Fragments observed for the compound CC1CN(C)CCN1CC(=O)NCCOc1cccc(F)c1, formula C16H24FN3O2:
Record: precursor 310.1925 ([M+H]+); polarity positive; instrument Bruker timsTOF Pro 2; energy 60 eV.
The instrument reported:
70.0651=4  82.0652=3  84.0810=22  97.0762=38  111.0922=8  112.0997=100  127.1233=6
Collision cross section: 171.3
